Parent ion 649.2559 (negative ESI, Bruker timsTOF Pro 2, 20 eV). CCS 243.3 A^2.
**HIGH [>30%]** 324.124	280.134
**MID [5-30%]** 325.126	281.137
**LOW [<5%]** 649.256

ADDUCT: [2M-H]-
FORMULA: C19H19NO4
FRAGMENTS: 324.124 C19H18NO4-, 280.134 C18H18NO2-
SMILES: O=C(Cc1ccc(O)cc1)N1CCC(C(=O)O)(c2ccccc2)C1
